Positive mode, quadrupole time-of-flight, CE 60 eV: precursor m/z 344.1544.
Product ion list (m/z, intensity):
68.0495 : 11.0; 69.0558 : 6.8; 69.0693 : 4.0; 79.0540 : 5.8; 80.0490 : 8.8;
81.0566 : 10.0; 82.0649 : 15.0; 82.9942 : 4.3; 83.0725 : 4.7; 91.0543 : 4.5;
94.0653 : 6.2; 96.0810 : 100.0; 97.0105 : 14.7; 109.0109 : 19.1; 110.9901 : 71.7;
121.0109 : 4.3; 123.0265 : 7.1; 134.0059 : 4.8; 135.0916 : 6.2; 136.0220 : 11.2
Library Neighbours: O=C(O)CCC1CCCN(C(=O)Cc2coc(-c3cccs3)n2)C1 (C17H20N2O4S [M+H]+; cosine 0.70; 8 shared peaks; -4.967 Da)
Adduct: [M+H]+
Candidate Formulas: C17H27ClNO2P (+1.0 ppm), C17H21N5OS (+1.3 ppm), C16H25NO5S (+5.2 ppm); 50 CHNOPSFCl formulas within 10 ppm
Formula: C17H21N5OS
Precursor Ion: C17H22N5OS+
Fragments: 136.0220 C7H6NS+; 96.0810 C6H10N+; 82.0649 C5H8N+; 81.0566 C5H7N+; 68.0495 C4H6N+
Rdbe: 10
Smiles: Cc1nc(C)n(CC2CCCN2Cc2cc(-c3cccs3)on2)n1
